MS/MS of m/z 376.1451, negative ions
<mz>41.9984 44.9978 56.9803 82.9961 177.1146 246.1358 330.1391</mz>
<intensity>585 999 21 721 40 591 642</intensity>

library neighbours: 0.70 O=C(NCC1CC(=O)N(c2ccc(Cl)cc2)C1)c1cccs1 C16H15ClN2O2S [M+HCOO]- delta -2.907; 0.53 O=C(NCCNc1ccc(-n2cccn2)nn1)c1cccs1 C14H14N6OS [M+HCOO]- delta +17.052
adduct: [M+HCOO]-
candidate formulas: C16H21N5OS (+0.7 ppm), C13H22FN5O2S (-2.8 ppm), C21H18FN3 (-4.8 ppm); 23 CHNOPSFCl formulas within 5 ppm
formula: C16H21N5OS
fragments: 330.1391 C16H20N5OS-; 246.1358 C12H16N5O-; 82.9961 C4H3S-
diagnostic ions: 41.9984 = cyanate
smiles: Cc1nc(NCCNC(=O)c2cccs2)cc(N2CCCC2)n1
instrument: Orbitrap ID-X, MSn scans merged into one pseudo-MS2
collision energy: NCE 15/20/40/60 merged
